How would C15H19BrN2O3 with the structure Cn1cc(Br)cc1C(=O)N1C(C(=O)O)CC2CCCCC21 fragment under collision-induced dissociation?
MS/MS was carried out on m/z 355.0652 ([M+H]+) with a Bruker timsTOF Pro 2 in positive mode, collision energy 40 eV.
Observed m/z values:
Low (<5%): 130.950 | Mid (5-30%): 124.113 [C8H14N+], 157.961 [C5H5BrN+] | High (>30%): 185.956 [C6H5BrNO+]
